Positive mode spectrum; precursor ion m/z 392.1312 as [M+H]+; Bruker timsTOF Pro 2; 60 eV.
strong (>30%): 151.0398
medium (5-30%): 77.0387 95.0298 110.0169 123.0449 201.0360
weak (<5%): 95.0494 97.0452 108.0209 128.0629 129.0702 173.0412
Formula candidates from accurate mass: C20H19F2NO5 (+2.0 ppm), C14H28F2NO3PS2 (+5.9 ppm), C18H19ClFN5O2 (+7.1 ppm); 127 CHNOPSFCl formulas within 10 ppm. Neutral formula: C20H19F2NO5. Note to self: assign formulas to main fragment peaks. 201.0360 C9H7F2O3+; 173.0412 C8H7F2O2+; 129.0702 C10H9+; 95.0494 C6H7O+; 77.0387 C6H5+. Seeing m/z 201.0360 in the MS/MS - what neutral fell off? C11H13NO2. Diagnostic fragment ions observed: 77.0387 = phenyl. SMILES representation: C(F)(F)Oc1ccc(C(=O)N2C(C(=O)O)CCC2c2ccccc2)cc1OC. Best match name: (5S)-1-[4-(difluoromethoxy)-3-methoxybenzoyl]-5-phenylpyrrolidine-2-carboxylic acid.
